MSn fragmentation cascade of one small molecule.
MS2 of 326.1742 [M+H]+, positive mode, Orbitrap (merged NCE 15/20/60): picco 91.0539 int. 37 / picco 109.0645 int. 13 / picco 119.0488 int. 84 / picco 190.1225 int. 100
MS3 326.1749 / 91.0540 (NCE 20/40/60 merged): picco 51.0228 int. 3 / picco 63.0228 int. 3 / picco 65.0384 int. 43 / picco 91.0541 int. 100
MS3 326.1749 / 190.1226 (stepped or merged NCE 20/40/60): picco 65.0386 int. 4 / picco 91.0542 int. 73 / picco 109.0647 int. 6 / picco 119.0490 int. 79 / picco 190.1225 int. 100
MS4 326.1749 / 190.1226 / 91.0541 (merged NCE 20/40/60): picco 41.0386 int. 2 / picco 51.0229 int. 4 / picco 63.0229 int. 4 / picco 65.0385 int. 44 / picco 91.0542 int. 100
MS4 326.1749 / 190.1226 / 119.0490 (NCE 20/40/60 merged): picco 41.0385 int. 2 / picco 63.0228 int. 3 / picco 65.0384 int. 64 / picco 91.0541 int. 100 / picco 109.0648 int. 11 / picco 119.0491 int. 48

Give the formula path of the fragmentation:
C20H24NO3+, minus C13H17NO3 gives C7H7+
C20H24NO3+, minus C8H8O2 gives C12H16NO+, minus C5H9NO gives C7H7+
C20H24NO3+, minus C8H8O2 gives C12H16NO+, minus C4H9N gives C8H7O+
{"formula": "C20H23NO3", "smiles": "CCC(COC(=O)c1ccccc1C)NC(=O)c1ccccc1C", "name": "2-[(2-methylbenzoyl)amino]butyl 2-methylbenzoate"}
